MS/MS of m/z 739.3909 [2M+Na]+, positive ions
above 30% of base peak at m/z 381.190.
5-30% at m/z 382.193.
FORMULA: C19H26N4O3
RDBE: 9
INSTRUMENT: Bruker timsTOF Pro 2
COLLISION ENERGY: 20 eV
CCS: 282.4
